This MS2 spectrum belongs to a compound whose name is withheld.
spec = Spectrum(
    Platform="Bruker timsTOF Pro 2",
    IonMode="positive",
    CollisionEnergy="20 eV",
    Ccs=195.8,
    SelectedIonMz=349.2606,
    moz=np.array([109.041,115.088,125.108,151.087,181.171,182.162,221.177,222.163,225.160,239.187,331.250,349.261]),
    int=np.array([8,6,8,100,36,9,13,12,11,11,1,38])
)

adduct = [M+H]+
neutral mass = 348.2525
precursor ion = C19H33N4O2+
formula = C19H32N4O2
rdbe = 6
smiles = Cc1nn(C(C)C)cc1C(=O)NC(C)C(C)NC(=O)C1CCCCC1
